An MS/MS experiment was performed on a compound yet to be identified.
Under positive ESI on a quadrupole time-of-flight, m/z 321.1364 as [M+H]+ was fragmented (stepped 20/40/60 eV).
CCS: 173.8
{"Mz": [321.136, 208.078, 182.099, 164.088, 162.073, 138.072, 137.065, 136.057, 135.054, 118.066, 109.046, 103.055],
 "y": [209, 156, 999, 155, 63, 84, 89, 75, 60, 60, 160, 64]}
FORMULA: C15H17FN4O3
SMILES: Cc1nonc1CNC(=O)N1CCOC(c2ccccc2F)C1
